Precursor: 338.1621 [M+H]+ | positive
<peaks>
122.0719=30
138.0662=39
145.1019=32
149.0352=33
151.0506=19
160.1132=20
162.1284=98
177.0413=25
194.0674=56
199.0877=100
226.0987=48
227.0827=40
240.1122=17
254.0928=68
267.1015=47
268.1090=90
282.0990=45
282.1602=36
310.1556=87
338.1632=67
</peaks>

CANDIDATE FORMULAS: C18H19N5O2 (+2.8 ppm), C12H21F2N5O4 (-4.0 ppm), C10H23N7O4S (+4.7 ppm), C13H19F4N5O (+6.7 ppm); 36 CHNOPSFCl formulas within 10 ppm
FORMULA: C18H19N5O2
PRECURSOR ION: C18H20N5O2+
FRAGMENTS: 282.0990 C14H12N5O2+; 194.0674 C7H8N5O2+; 177.0413 C7H5N4O2+; 162.1284 C11H16N+; 145.1019 C11H13+
SMILES: Cc1cn2nnc(C(=O)NC3(c4ccccc4)CC3(C)C)c2c(=O)[nH]1
INSTRUMENT: Bruker timsTOF Pro 2
COLLISION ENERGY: 20 eV
CCS: 183.2
